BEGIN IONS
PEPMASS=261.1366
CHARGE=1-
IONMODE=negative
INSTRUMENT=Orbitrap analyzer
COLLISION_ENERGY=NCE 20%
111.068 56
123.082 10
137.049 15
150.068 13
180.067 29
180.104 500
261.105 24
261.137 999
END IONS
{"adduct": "[M-H]-", "candidate_formulas": "C10H19FN4O3 (-0.9 ppm), C13H18N4O2 (+3.4 ppm), C12H23ClN2O2 (-3.5 ppm); 4 CHNOPSFCl formulas within 5 ppm", "formula": "C13H18N4O2", "fragments": "180.104 C10H14NO2-, 111.068 C4H7N4-", "groups": "amide; furan", "smiles": "Cc1oc(C(C)C)cc1C(=O)N(C)Cc1ncn[nH]1"}
